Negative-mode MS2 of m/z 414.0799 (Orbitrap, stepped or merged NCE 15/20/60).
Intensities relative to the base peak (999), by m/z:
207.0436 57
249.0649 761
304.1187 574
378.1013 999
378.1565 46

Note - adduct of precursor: [M+Cl]-. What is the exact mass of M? 379.1103. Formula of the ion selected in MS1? C19H17ClN5O2S-. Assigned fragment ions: 378.1013 C19H16N5O2S-. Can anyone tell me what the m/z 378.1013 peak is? C19H16N5O2S-. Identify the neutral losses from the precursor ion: ClH (hydrogen chloride) to 378.1013. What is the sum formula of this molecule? C19H17N5O2S. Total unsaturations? 14. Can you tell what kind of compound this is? Organoheterocyclic compounds > Pyridines and derivatives > Phenylpyridines. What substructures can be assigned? amide, aniline nitrogen, nitrile, thioether, benzene ring, pyridine. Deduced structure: N#Cc1c(N)nc(SCC(N)=O)c(C#N)c1-c1ccc(OCC2CC2)cc1. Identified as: BAY 60-6583.
